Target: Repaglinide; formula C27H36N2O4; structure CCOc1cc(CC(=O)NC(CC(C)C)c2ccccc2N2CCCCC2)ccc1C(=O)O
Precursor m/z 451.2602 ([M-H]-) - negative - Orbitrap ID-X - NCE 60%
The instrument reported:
106.042(44%) C7H6O-; 107.050(100%) C7H7O-; 121.029(25%) C7H5O2-; 135.081(20%) C9H11O-
